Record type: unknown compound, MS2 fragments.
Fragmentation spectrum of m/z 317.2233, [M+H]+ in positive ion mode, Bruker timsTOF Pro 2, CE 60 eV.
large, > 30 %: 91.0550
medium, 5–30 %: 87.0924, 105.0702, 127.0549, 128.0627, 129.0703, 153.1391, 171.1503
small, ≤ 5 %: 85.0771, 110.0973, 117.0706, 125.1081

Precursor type [M+H]+; M(neutral) = 317.2233 - 1.0073 = 316.2160 Da.
The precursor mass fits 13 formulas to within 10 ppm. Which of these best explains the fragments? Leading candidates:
C19H28N2O2 +3.0 ppm, 100%
C14H26F2N6 -8.5 ppm, 91%
C24H28 -9.7 ppm, 81%
Only C19H28N2O2 explains m/z 171.1503, assigning it to C9H19N2O+; C14H26F2N6 does not.
Most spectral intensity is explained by C19H28N2O2; it sits at +3.0 ppm with RDBE 7.
Fragment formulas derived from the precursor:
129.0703 C10H9+, loss of C9H20N2O2
128.0627 C10H8+, loss of C9H21N2O2
127.0549 C10H7+, loss of C9H22N2O2
91.0550 C7H7+, loss of C12H22N2O2; benzyl/tropylium
87.0924 C4H11N2+, loss of C15H18O2
Fragments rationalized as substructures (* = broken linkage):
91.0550 *Cc1ccccc1
87.0924 *N1CCN(*)CC1
The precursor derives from 1-[4-(2-hydroxycyclopentyl)piperazin-1-yl]-4-phenylbutan-1-one (C19H28N2O2), SMILES O=C(CCCc1ccccc1)N1CCN(C2CCCC2O)CC1.
